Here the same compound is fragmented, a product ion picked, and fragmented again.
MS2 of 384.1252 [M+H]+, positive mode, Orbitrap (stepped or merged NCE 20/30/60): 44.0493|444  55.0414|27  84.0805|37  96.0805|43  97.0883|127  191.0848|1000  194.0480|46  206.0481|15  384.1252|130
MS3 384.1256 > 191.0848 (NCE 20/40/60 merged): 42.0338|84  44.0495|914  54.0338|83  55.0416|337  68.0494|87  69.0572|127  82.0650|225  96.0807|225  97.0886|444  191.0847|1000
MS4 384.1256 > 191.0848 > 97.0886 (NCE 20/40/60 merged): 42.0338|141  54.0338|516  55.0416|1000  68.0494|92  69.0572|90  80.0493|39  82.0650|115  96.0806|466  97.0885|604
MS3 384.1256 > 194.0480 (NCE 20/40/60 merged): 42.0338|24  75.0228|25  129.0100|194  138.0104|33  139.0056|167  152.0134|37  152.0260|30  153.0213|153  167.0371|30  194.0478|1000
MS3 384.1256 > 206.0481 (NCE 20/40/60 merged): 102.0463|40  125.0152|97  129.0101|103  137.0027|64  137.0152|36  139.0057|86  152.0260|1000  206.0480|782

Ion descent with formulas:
C16H23ClN5O2S+ -(C9H8ClN3)-> C7H15N2O2S+ -(CH4NO2S)-> C6H11N+
C16H23ClN5O2S+ -(C7H14N2O2S)-> C9H9ClN3+
C16H23ClN5O2S+ -(C6H14N2O2S)-> C10H9ClN3+
FORMULA	C16H22ClN5O2S
SMILES	c1(-c2ccc(Cl)cc2)nnc(CN2CCC(S(=O)(=O)NC)CC2)n1C
